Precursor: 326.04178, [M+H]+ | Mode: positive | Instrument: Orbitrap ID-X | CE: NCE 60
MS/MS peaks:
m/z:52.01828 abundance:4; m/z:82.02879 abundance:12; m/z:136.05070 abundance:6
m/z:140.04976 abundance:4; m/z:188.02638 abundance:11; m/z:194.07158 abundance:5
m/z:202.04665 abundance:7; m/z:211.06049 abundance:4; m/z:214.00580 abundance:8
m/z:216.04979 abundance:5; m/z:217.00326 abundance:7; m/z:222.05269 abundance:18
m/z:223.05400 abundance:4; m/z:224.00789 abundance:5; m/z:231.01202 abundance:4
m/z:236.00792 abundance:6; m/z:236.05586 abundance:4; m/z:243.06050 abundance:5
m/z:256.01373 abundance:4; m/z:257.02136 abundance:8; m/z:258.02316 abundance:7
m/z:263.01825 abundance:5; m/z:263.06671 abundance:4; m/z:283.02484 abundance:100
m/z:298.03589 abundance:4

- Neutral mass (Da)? 325.0342
- Assign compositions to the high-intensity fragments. 257.02136 C12H7ClF3N+; 222.05269 C12H7F3N+; 188.02638 C11H7ClN+
- Determine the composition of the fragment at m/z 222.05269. C12H7F3N+
- State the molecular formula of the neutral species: C13H7ClF3N5
- RDB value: 11
- Deduced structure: FC(F)(F)c1cc(-c2cncc(-c3nn[nH]n3)c2)ccc1Cl
